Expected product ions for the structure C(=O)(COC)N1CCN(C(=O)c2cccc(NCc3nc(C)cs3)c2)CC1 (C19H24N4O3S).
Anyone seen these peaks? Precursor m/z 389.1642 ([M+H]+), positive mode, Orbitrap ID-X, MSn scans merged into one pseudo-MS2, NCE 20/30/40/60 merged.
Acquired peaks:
High [>30%]: 112.0215 [C5H6NS+], 203.0638 [C11H11N2S+], 231.0588 [C12H11N2OS+]
Mid [5-30%]: 72.0027, 118.0651 [C8H8N+], 162.0372, 169.0761 [C11H9N2+], 170.0839, 187.0451 [C11H9NS+], 202.0560 [C11H10N2S+], 249.0694, 389.1647 [C19H25N4O3S+]
